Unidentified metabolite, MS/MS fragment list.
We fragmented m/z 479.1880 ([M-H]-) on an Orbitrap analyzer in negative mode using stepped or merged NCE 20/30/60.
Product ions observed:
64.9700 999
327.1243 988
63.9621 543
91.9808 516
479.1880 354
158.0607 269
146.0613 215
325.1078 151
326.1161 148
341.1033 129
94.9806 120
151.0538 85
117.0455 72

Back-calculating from [M-H]-, 479.1880 + 1.0073 yields a neutral mass of 480.1953 Da.
141 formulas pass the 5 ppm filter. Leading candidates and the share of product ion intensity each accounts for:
C21H29FN6O4S -0.5 ppm, 100%
C18H33ClF4N4O2S +0.8 ppm, 80%
C23H32F4O4S -1.0 ppm, 73%
C16H30ClFN10O2S +1.3 ppm, 91%
C24H28N6O3S +1.9 ppm, 100%
Candidate C24H28N6O3S preferred (+1.9 ppm, RDBE 14); candidates such as C21H29FN6O4S achieve the same coverage only with more heteroatom kinds.
Product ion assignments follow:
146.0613 C9H8NO-, loss of C15H19N5O2S
91.9808 CH2NO2S-, loss of C23H25N5O
64.9700 HO2S-, loss of C24H26N6O
63.9621 O2S-, loss of C24H27N6O
Suggested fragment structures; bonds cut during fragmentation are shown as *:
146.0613 *Oc1ccc2[nH]c(C)cc2c1
Verdict: Sulfatinib, formula C24H28N6O3S, SMILES Cc1cc2cc(Oc3ccnc(Nc4cccc(CS(=O)(=O)NCCN(C)C)c4)n3)ccc2[nH]1.
Remember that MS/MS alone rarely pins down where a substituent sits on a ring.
